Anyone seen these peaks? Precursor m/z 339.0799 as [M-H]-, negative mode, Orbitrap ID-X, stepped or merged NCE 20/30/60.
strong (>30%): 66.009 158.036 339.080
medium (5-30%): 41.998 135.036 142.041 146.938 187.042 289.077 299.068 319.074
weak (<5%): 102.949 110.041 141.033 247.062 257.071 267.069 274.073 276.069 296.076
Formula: C16H10F2N6O
Smiles: Fc1ccccc1Nc1nc2nonc2nc1Nc1ccccc1F
